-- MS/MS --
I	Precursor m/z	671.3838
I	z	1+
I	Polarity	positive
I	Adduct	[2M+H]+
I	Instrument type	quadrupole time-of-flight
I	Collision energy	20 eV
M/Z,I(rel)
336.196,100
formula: C22H25NO2
fragments: 336.196 C22H26NO2+
